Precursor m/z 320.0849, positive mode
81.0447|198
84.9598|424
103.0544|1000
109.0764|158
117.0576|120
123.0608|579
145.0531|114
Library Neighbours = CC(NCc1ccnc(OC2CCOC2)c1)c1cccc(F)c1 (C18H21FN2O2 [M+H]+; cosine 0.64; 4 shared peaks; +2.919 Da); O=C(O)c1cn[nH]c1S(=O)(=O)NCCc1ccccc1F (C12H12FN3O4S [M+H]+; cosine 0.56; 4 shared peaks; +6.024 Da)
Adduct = [M+H]+
Formula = C17H15ClFNO2
Fragments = 123.0608 C8H8F+, 117.0576 C8H7N+, 103.0544 C8H7+
Instrument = Orbitrap ID-X
Collision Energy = NCE 60
